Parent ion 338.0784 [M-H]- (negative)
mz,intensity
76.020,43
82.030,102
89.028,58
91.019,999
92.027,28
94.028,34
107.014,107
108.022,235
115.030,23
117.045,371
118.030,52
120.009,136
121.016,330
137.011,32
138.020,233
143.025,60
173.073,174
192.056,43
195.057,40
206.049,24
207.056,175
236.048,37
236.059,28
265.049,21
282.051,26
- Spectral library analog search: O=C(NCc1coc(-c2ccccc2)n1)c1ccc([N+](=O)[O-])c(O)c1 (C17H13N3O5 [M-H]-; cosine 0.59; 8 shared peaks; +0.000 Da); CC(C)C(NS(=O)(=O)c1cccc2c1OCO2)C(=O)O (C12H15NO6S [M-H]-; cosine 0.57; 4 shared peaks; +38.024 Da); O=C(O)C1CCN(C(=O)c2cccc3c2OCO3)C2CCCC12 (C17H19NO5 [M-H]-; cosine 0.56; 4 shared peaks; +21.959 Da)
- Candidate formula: C17H13N3O5
- Candidate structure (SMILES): Cc1cnc(-c2cccc(NC(=O)c3ccc([N+](=O)[O-])c(O)c3)c2)o1
- MS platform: Bruker timsTOF Pro 2
- Collision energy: 60 eV
- Collision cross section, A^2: 189.9
